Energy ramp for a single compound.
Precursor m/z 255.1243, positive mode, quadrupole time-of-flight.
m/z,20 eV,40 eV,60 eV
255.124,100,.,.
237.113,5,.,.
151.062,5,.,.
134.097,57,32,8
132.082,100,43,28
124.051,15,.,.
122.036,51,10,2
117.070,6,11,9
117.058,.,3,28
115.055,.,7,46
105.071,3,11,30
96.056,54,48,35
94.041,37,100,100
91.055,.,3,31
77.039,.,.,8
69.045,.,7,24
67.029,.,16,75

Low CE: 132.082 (C9H10N+) most intense. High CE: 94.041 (C4H4N3+) most intense.
adduct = [M+H]+
formula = C14H14N4O
name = 3-(1,2,3,4-tetrahydroisoquinoline-2-carbonyl)pyrazin-2-amine
smiles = n1ccnc(N)c1C(=O)N1CCc2ccccc2C1
